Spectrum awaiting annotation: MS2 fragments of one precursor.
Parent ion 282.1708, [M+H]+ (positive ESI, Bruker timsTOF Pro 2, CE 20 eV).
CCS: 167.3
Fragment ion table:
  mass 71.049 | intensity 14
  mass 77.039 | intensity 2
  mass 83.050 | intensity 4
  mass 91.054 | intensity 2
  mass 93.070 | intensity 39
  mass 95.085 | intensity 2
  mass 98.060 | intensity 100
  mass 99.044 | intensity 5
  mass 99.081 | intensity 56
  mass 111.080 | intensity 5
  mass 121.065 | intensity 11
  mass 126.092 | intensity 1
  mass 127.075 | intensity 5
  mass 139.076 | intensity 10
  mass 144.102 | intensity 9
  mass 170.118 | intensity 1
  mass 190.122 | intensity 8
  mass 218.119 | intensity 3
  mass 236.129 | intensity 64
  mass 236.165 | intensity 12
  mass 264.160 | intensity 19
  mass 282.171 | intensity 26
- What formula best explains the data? C15H23NO4
- Best-matching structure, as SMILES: CCOC1(C(=O)NC2CC3CC(C(=O)O)CC32)CCC1
